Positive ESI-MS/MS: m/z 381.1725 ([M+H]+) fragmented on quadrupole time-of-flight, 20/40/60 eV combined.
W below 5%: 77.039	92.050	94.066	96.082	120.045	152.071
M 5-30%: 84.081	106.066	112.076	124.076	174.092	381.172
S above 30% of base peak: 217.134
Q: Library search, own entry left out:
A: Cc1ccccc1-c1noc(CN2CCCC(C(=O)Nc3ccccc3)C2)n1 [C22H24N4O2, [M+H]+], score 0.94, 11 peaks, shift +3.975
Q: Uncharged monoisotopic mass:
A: 380.1649
Q: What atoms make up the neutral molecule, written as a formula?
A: C21H21FN4O2
Q: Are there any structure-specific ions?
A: 84.081 = tetrahydropyridinium (piperidine type); 77.039 = phenyl
Q: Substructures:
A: amide, tertiary amine, benzene ring, piperidine, aryl fluoride
Q: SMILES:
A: O=C(Nc1ccccc1)C1CCCN(Cc2nc(-c3ccc(F)cc3)no2)C1
